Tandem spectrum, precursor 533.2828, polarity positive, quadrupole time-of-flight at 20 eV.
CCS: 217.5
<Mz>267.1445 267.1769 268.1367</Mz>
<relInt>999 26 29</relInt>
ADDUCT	[2M+H]+
FORMULA	C12H18N4O3
FRAGMENTS	267.1445 C12H19N4O3+
RDBE	6
